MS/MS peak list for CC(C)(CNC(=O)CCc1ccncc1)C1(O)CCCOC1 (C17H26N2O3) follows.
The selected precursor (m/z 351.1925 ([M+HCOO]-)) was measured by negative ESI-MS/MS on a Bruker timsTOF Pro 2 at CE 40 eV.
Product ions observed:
idx m/z Height
1 149.0718 1.00
2 305.1857 0.52
3 257.1652 0.23
4 245.1307 0.17
5 287.1742 0.11
6 205.1352 0.10
7 131.0608 0.09
8 249.1281 0.04
9 132.0453 0.04
10 129.0923 0.04
11 163.0877 0.03
CCS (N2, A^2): 184.1
